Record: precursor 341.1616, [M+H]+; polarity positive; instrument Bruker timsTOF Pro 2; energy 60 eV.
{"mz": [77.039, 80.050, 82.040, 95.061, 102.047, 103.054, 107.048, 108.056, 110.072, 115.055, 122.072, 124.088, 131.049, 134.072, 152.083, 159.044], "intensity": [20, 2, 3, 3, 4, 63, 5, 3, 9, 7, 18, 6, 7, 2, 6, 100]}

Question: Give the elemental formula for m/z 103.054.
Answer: C8H7+
Question: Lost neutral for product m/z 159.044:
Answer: C8H14N4O
Question: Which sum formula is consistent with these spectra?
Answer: C18H20N4O3
Question: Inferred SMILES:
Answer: Cc1c(C(=O)N(C)CC2OCCC2c2ncn[nH]2)oc2ccccc12
